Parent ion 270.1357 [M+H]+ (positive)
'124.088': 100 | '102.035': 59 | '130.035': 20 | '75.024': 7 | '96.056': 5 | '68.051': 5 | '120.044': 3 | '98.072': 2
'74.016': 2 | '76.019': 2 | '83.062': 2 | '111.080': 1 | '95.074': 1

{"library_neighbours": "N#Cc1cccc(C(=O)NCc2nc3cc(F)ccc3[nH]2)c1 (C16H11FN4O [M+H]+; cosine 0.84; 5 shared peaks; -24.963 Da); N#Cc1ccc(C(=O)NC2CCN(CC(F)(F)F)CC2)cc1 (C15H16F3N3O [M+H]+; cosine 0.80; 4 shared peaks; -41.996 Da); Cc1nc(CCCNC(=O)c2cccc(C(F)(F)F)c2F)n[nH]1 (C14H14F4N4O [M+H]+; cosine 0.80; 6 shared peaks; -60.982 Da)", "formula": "C14H15N5O", "fragments": "124.088 C6H10N3+, 102.035 C7H4N+, 75.024 C6H3+", "smiles": "Cc1nnc(CCNC(=O)c2cccc(C#N)c2)n1C", "instrument": "Bruker timsTOF Pro 2", "collision_energy": "60 eV", "ccs": "170.3"}
